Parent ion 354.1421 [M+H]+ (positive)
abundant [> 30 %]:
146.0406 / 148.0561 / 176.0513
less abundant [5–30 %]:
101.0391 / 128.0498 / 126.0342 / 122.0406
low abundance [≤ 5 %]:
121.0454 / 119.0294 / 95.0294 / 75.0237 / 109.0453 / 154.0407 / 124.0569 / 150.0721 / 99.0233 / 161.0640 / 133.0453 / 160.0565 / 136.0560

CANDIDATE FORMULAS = C18H22F2NO2P (-2.3 ppm), C20H17F2N3O (+2.4 ppm), C10H18F3N9S (-2.8 ppm), C19H19N3O4 (-7.7 ppm), C14H22ClF2N3O3 (+8.6 ppm); 66 CHNOPSFCl formulas within 10 ppm
FORMULA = C20H17F2N3O
SMILES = O=C(c1cnc2ccc(F)cc2c1)N1CCN(c2ccccc2F)CC1
INSTRUMENT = Bruker timsTOF Pro 2
COLLISION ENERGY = 60 eV
CCS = 189.4
